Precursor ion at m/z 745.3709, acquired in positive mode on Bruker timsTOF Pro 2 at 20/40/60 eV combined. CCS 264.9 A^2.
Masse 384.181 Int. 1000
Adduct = [2M+Na]+
Formula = C21H23N5O
